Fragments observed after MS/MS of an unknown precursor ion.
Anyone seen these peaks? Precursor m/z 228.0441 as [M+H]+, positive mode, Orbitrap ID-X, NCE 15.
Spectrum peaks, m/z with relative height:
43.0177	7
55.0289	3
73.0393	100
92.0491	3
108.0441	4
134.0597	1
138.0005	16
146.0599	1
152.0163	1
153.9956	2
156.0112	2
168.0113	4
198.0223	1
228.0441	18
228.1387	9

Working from [M+H]+: M = 228.0441 - 1.0073 = 227.0368 Da.
Neutral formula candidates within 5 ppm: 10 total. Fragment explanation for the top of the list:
C6H3F2N7O +0.5 ppm, 12%
C8H6F5NO -0.6 ppm, 9%
C16H5NO -1.3 ppm, 9%
C8H9N3O3S +1.6 ppm, 99%
C5H10FN3O4S -3.4 ppm, 76%
The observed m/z 138.0005 matches C6H4NOS+, which is contained in C8H9N3O3S and absent from C5H10FN3O4S.
The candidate C8H9N3O3S wins on explained fragment intensity; error +1.6 ppm, RDBE 6.
With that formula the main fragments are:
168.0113 C7H6NO2S+, loss of CH4N2O
138.0005 C6H4NOS+, loss of C2H6N2O2
108.0441 C6H6NO+, loss of C2H4N2O2S
73.0393 C2H5N2O+, loss of C6H5NO2S
55.0289 C2H3N2+, loss of C6H7NO3S
43.0177 C2H3O+, loss of C6H7N3O2S
For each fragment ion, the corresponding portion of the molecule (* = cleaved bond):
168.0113 *CSc1ccccc1[N+](=O)[O-]
138.0005 *Sc1ccccc1[N+](*)=O
108.0441 *c1ccccc1[N+](*)=O
73.0393 *CC(=O)NN
Which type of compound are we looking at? Benzene and substituted derivatives / Nitrobenzenes
Compound: NNC(=O)CSc1ccccc1[N+](=O)[O-]; Formula: C8H9N3O3S
